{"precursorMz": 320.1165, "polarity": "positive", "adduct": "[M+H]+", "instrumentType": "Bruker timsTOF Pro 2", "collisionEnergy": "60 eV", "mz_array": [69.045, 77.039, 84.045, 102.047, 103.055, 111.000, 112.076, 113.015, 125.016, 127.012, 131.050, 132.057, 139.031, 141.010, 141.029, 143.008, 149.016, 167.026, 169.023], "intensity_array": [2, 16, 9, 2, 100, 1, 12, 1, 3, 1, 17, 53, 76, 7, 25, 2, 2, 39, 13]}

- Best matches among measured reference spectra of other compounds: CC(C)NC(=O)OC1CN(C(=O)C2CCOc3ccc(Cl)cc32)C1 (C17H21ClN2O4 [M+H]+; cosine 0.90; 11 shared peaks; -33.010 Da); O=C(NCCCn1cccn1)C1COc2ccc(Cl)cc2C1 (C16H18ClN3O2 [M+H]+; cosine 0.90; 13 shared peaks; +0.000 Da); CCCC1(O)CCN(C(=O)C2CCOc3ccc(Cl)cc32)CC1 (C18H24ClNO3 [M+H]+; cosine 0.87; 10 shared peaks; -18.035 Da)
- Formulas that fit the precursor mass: C16H18ClN3O2 (+1.5 ppm), C11H24ClFNO4P (-7.3 ppm), C14H17ClF3N3 (+9.1 ppm); 56 CHNOPSFCl formulas within 10 ppm
- Determine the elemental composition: C16H18ClN3O2
- Which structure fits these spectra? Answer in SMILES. O=C(NCCCn1ccnc1)C1COc2ccc(Cl)cc2C1
